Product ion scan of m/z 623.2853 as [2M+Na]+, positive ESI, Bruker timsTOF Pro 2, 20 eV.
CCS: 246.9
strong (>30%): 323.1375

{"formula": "C17H20N2O3", "fragments": "323.1375 C17H20N2NaO3+"}
